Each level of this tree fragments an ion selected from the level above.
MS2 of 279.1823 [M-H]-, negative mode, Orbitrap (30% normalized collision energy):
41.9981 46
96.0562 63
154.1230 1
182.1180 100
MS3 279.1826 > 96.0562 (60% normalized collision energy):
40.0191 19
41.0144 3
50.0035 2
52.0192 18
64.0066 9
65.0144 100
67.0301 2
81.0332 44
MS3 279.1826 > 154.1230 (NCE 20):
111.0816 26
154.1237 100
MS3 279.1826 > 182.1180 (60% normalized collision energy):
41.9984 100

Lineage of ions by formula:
C14H23N4O2- -(C10H17NO2)-> C4H6N3-
C14H23N4O2- -(C5H7N3O)-> C9H16NO-
C14H23N4O2- -(C4H7N3)-> C10H16NO2-
1. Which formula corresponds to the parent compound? C14H24N4O2
2. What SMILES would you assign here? Cn1nccc1NC(=O)NC(C)(CO)C1CCCCC1
